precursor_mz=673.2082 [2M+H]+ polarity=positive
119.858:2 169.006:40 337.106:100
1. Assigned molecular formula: C15H17ClN4O3
2. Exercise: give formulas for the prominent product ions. 169.006 C8H6ClO2+
3. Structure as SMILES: COc1cccc(Cl)c1C(=O)N1CCC(n2cn[nH]c2=O)CC1
4. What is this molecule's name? 4-[1-(2-chloro-6-methoxybenzoyl)piperidin-4-yl]-4,5-dihydro-1H-1,2,4-triazol-5-one
5. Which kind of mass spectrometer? Bruker timsTOF Pro 2
6. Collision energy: 20/40/60 eV combined
